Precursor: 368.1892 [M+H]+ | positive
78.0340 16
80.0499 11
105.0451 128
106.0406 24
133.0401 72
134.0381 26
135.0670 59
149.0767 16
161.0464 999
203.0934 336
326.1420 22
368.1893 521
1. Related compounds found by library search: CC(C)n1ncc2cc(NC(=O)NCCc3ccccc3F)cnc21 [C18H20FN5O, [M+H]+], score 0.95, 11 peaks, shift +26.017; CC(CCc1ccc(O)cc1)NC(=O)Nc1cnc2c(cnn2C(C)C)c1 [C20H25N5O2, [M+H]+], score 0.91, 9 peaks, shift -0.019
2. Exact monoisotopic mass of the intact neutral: 367.1808
3. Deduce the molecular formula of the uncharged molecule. C20H22FN5O
4. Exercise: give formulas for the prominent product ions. 203.0934 C10H11N4O+, 161.0464 C7H5N4O+, 135.0670 C6H7N4+
5. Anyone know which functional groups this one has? urea, benzene ring, pyridine, pyrazole, aryl fluoride
6. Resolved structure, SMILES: CC(C)n1ncc2cc(NC(=O)NC3CC(c4ccc(F)cc4)C3)cnc21
7. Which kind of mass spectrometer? Bruker timsTOF Pro 2
8. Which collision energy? stepped 20/40/60 eV
9. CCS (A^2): 203.9
